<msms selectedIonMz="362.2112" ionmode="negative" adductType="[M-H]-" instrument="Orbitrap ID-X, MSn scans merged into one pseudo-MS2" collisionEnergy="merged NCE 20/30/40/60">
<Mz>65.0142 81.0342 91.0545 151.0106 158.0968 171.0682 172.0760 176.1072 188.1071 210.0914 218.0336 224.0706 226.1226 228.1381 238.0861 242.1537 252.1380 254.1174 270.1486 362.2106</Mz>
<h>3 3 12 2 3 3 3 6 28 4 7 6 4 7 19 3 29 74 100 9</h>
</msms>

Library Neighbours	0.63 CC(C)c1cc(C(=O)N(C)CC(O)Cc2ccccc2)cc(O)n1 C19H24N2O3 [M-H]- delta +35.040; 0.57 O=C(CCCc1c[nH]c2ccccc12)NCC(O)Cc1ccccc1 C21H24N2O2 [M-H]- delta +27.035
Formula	C24H29NO2
Rdbe	11
Class	Benzoquinolines
Smiles	C1C2=C(C(=O)CC1(C)C)C(Cc1ccccc1)C1=C(CC(C)(C)CC1=O)N2
